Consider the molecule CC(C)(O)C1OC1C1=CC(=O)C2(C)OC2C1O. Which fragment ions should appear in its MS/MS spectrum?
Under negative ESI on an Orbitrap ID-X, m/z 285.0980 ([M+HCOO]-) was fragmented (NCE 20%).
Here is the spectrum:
44.9979 100
163.0401 6 C9H7O3-
181.0505 4 C9H9O4-
